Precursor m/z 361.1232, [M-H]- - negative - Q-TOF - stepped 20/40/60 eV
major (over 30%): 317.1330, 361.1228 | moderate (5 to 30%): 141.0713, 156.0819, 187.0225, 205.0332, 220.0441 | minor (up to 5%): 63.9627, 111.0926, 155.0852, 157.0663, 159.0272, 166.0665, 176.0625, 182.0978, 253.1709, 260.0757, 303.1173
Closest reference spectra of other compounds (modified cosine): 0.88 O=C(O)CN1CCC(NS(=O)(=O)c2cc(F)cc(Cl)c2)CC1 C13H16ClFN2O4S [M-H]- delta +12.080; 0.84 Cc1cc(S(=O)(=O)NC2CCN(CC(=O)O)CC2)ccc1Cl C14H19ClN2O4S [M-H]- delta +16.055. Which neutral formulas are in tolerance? C18H22N2O4S (+1.2 ppm), C10H22Cl2F2N8 (-2.1 ppm), C19H18N6S (-2.5 ppm), C23H22O2S (-9.9 ppm); 102 CHNOPSFCl formulas within 10 ppm. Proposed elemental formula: C18H22N2O4S. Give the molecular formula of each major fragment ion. 317.1330 C17H21N2O2S-, 260.0757 C14H14NO2S-, 220.0441 C11H10NO2S-, 205.0332 C11H9O2S-, 187.0225 C11H7OS-, 176.0625 C6H12N2O2S-, 141.0713 C11H9-. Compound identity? 2-[4-(2-methylnaphthalene-1-sulfonamido)piperidin-1-yl]acetic acid. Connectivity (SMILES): c1cccc2c(S(=O)(=O)NC3CCN(CC(=O)O)CC3)c(C)ccc12.
